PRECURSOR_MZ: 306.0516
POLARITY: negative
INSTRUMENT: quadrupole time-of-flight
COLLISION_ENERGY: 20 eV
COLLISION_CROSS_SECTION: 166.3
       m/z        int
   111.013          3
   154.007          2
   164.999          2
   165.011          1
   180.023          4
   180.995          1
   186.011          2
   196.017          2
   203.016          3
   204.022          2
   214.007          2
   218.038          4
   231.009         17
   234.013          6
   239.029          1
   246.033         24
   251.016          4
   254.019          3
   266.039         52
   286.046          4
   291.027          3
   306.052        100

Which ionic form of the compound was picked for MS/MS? [M-H]-. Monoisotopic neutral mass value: 307.0587. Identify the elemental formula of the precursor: C13H12ClF3NO2-. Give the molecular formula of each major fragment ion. 266.039 C13H10ClFNO2-, 246.033 C13H9ClNO2-, 234.013 C12H6ClFNO-. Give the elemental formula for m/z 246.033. C13H9ClNO2-. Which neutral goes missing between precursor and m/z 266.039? F2H2. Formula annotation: C13H13ClF3NO2. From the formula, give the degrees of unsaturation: 6. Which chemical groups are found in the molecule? amide, methoxy, benzene ring, trifluoromethyl, aryl chloride. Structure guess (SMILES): COc1cc(Cl)ccc1CNC(=O)C1CC1C(F)(F)F.
